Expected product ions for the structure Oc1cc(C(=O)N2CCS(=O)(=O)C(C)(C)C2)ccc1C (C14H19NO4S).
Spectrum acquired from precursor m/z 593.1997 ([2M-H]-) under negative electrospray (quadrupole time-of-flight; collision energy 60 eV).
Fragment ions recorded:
s (> 30 %): 296.0970 204.1030
m (5–30 %): 176.0719 90.9863
w (≤ 5 %): 270.0808 107.0501
